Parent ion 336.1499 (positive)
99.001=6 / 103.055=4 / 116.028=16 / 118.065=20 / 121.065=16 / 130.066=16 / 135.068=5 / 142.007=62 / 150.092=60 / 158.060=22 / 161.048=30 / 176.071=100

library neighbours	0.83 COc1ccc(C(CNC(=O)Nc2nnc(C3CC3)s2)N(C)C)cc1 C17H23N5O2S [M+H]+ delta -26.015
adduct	[M+H]+
formula	C15H21N5O2S
name	1-[2-(dimethylamino)-2-(2-methoxyphenyl)ethyl]-3-(5-methyl-1,3,4-thiadiazol-2-yl)urea
smiles	c1ccc(OC)c(C(CNC(=O)Nc2nnc(C)s2)N(C)C)c1
instrument	Bruker timsTOF Pro 2
collision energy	40 eV
ccs	180.6
